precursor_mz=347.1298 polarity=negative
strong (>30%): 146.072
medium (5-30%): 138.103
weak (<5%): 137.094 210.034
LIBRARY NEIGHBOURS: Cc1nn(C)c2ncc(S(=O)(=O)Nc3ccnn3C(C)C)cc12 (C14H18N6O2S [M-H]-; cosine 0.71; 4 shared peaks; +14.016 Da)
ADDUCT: [M-H]-
FORMULA: C15H20N6O2S
FRAGMENTS: 210.034 C8H8N3O2S-; 146.072 C8H8N3-; 138.103 C7H12N3-
SMILES: c12cc(S(=O)(=O)Nc3cc(CCCC)n[nH]3)cnc1n(C)nc2C
INSTRUMENT: Bruker timsTOF Pro 2
COLLISION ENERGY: 60 eV
CCS: 185.6
